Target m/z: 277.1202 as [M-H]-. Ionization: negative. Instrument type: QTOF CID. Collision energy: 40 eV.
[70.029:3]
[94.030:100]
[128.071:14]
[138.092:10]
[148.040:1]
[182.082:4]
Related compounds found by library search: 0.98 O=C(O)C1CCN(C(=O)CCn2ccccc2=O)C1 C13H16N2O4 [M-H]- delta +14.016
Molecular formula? C14H18N2O4
Annotation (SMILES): CC1(C(=O)O)CCN(C(=O)CCn2ccccc2=O)C1
